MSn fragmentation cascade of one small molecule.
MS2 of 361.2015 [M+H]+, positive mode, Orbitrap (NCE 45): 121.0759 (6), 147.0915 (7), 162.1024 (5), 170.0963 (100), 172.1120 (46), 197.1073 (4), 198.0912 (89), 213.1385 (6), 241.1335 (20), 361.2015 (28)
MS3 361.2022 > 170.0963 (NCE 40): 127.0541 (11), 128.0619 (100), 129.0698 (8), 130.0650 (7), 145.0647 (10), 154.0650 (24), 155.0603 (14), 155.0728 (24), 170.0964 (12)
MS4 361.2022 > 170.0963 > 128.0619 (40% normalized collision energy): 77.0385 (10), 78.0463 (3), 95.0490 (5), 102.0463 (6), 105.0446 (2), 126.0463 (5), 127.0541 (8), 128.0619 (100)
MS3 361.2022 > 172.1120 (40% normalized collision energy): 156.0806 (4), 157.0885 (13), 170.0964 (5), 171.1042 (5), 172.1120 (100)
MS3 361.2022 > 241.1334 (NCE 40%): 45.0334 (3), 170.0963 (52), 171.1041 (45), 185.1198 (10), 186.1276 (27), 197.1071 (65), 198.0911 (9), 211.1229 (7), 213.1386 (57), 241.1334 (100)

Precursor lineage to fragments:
C22H25N4O+ -(C10H13N3O)-> C12H12N+ -(C2H4N)-> C10H8+
C22H25N4O+ -(C10H11N3O)-> C12H14N+
C22H25N4O+ -(C7H8N2)-> C15H17N2O+
formula: C22H24N4O
smiles: c1ccc(N2CCN(C(=O)c3cc(C)nc4c(C)cc(C)cc34)CC2)nc1
name: 2,6,8-TRIMETHYL-4-[4-(PYRIDIN-2-YL)PIPERAZINE-1-CARBONYL]QUINOLINE
